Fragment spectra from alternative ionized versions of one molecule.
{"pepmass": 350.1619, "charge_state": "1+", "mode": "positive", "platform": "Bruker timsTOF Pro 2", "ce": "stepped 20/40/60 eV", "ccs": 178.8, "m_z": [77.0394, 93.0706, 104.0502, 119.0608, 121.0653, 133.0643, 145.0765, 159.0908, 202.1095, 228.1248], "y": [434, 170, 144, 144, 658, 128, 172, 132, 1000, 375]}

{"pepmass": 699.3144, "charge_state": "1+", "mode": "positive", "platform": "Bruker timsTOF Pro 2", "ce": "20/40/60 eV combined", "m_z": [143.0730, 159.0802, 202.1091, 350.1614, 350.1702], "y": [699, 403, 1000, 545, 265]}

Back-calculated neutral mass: 349.1546 from 350.1619 as [M+H]+; 349.1536 from 699.3144 as [2M+H]+.
Question: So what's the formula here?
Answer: C19H19N5O2
Question: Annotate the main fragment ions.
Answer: from the [M+H]+ precursor, 228.1248 C12H14N5+, 202.1095 C10H12N5+, 121.0653 C8H9O+, 93.0706 C7H9+, 77.0394 C6H5+
Question: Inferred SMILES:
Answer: C(=O)(Nc1ccccc1-c1nnnn1C1CC1)C(C)Oc1ccccc1
